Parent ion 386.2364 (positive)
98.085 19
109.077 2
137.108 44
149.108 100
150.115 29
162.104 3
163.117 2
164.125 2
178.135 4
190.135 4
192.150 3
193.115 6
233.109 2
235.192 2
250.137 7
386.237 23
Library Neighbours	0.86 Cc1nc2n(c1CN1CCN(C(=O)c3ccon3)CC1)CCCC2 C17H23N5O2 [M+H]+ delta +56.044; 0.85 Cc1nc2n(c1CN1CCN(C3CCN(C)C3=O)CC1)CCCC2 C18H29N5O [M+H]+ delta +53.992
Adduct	[M+H]+
Candidate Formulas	C21H28FN5O (+3.5 ppm), C16H37ClN3O3P (+7.8 ppm), C17H31N5O5 (-8.8 ppm); 43 CHNOPSFCl formulas within 10 ppm
Formula	C21H28FN5O
Fragments	250.137 C13H17FN3O+; 193.115 C11H14FN2+; 98.085 C5H10N2+
Smiles	Cc1nc2n(c1CN1CCN(C(C(N)=O)c3ccc(F)cc3)CC1)CCCC2
Instrument	Bruker timsTOF Pro 2
Collision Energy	40 eV
